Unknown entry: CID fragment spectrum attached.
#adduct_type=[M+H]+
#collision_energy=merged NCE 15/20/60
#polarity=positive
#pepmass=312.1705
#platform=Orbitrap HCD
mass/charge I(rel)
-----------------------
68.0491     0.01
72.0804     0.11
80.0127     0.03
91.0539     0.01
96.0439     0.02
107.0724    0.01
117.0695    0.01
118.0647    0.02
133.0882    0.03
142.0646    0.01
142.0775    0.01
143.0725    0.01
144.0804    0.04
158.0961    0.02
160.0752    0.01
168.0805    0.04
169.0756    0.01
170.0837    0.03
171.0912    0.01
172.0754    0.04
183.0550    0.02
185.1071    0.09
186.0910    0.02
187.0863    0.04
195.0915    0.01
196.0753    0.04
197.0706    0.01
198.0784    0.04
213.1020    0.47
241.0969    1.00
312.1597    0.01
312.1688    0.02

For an [M+H]+ ion, the uncharged species has mass 312.1705 - 1.0073 = 311.1632 Da.
Formula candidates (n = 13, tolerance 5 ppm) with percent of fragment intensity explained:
C18H21N3O2 -0.5 ppm, 100%
C8H19F2N9O2 +0.8 ppm, 94%
C9H23FN7O2P -0.8 ppm, 95%
C10H23ClFN7O -1.4 ppm, 82%
Going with C18H21N3O2 here - most fragments fit it, -0.5 ppm off, RDBE 10.
Product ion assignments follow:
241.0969 C14H13N2O2+, loss of pyrrolidine (C4H9N)
213.1020 C13H13N2O+, loss of C5H9NO
198.0784 C12H10N2O+, loss of C6H12NO
185.1071 C12H13N2+, loss of C6H9NO2
72.0804 C4H10N+, loss of C14H12N2O2
Annotated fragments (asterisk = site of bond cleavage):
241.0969 *C(=O)C(C)n1nc(-c2ccc(C)cc2)ccc1=O
213.1020 *C(C)n1nc(-c2ccc(C)cc2)ccc1=O
72.0804 *N1CCCC1
Solution: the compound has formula C18H21N3O2 and SMILES c1cc(-c2ccc(C)cc2)nn(C(C)C(=O)N2CCCC2)c1=O.
